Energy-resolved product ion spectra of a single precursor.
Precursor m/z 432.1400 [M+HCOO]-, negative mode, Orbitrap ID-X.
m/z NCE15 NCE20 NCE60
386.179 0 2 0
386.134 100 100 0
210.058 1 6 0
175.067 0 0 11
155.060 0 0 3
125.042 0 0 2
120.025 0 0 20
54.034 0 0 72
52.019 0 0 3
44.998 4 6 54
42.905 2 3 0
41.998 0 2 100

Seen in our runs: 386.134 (C20H21FN3O2S-) tops the low-energy scan, 41.998 (CNO-) tops the high-energy scan.
fragments: 386.134 C20H21FN3O2S-, 54.034 C3H4N-, 41.998 CNO-
formula: C20H22FN3O2S
smiles: Cn1nc(-c2ccc(F)cc2)cc1C(=O)NCCC(CCO)c1cccs1
